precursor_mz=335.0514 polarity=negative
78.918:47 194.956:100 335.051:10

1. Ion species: [M-H]-
2. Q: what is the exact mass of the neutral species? 336.0586
3. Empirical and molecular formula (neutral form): C14H17BrN4O
4. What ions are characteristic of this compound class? 78.918 = bromide
5. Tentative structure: CC1CNCCC1NC(=O)c1n[nH]c2ccc(Br)cc12
6. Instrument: Bruker timsTOF Pro 2
7. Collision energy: 40 eV
8. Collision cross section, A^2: 175.2
